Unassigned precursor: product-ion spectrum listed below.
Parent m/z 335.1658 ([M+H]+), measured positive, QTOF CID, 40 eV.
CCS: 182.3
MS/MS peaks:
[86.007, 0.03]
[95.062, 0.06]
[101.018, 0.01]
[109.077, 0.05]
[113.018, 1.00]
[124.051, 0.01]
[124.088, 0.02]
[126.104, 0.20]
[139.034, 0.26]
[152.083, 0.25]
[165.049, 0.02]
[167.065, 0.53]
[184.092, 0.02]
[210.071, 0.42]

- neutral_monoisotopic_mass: 334.1576
- Formula, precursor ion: C15H23N6OS+
- Which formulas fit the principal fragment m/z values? 210.071 C9H12N3OS+; 167.065 C8H11N2S+; 152.083 C7H10N3O+; 139.034 C6H7N2S+; 126.104 C6H12N3+; 113.018 C4H5N2S+; 109.077 C6H9N2+; 95.062 C5H7N2+
- Loss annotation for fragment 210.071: C6H11N3
- What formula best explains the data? C15H22N6OS
- Detected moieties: aniline nitrogen, urea, piperidine, pyrazole, thiazole
- Which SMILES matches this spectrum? CCc1nn(C)cc1NC(=O)NC1CCN(c2nccs2)CC1
